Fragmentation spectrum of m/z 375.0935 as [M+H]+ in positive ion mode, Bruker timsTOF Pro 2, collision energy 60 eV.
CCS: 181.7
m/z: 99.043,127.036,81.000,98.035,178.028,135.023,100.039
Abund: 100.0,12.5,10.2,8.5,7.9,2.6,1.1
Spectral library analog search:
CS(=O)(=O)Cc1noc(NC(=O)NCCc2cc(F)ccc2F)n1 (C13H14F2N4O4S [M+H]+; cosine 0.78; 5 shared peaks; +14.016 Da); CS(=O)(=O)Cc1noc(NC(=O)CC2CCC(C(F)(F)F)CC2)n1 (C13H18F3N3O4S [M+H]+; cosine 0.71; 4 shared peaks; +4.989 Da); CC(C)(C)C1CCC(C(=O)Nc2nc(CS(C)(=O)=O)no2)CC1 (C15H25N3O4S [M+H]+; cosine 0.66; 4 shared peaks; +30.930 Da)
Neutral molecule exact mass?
374.0860
What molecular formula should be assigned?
C14H16F2N4O4S
MS2 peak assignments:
178.028 C4H8N3O3S+; 127.036 C7H5F2+; 98.035 C3H4N3O+; 81.000 CH5O2S+
Give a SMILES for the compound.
c1(NC(=O)NCC(C)c2ccc(F)cc2F)nc(CS(C)(=O)=O)no1
